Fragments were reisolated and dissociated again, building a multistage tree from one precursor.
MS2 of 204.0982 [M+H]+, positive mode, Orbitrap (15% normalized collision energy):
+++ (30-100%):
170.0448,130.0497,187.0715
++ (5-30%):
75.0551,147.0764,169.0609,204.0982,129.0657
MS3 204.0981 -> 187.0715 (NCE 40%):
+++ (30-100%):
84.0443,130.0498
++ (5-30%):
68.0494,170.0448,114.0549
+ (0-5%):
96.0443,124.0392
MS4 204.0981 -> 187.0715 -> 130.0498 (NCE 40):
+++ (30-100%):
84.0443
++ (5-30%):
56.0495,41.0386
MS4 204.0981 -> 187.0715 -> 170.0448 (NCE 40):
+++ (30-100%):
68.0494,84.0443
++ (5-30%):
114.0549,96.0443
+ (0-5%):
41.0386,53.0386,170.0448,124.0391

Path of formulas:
C7H14N3O4+ -(H3N)-> C7H11N2O4+ -(C2H3NO)-> C5H8NO3+
C7H14N3O4+ -(H3N)-> C7H11N2O4+ -(H3N)-> C7H8NO4+
1. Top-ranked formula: C7H13N3O4
2. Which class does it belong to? Carboxylic acids and derivatives / Amino acids, peptides, and analogues
3. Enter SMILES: NCC(=O)NC(CCC(N)=O)C(=O)O
4. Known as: Glycyl-l-glutamine
